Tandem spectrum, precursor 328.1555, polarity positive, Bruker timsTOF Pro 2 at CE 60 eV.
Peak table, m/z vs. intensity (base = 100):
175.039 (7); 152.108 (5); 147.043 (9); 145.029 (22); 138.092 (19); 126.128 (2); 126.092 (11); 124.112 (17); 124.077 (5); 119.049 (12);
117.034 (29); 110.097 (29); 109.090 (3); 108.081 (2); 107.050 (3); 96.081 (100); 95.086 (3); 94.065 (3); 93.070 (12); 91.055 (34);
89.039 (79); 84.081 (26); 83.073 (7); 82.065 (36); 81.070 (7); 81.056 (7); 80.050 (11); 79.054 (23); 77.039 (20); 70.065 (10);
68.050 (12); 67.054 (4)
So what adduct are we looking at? [M+H]+. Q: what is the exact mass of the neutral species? 327.1471. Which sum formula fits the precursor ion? C19H22NO4+. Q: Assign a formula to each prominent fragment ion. 145.029 C9H5O2+, 117.034 C8H5O+, 110.097 C7H12N+, 96.081 C6H10N+, 91.055 C7H7+, 84.081 C5H10N+, 82.065 C5H8N+, 79.054 C6H7+. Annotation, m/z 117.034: C8H5O+. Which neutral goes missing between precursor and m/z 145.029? C10H17NO2. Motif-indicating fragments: 84.081 = tetrahydropyridinium (piperidine type), 77.039 = phenyl. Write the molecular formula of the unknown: C19H21NO4. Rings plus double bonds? 10. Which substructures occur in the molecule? amide; benzene ring; piperidine. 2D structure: O=C(COc1ccc2ccc(=O)oc2c1)N1CCCC(C2CC2)C1.
